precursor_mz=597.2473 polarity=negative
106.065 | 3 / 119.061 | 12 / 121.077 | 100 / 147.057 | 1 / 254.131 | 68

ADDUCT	[2M-H]-
FORMULA	C16H17N3O3
SMILES	C1CCCn2ncc(C(=O)Nc3cccc(CC(=O)O)c3)c21
INSTRUMENT	Bruker timsTOF Pro 2
COLLISION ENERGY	60 eV
CCS	231.7
